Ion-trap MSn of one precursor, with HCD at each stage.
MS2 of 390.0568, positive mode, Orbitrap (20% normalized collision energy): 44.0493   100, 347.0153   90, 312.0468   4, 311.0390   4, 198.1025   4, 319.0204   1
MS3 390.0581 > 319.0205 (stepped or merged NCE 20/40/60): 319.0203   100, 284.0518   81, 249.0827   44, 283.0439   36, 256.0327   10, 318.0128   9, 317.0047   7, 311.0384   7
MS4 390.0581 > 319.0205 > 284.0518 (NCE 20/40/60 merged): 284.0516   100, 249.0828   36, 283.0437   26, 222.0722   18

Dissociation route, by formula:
C19H15Cl2FN3O+ -(C3H5NO)-> C16H10Cl2FN2+ -(Cl)-> C16H10ClFN2+
- Ionized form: [M+H]+
- Assigned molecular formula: C19H14Cl2FN3O
- What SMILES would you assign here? CC1Cc2c([nH]c3cc(Cl)c(F)cc23)C2(N1)C(=O)Nc1ccc(Cl)cc12
- Proper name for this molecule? Cipargamin
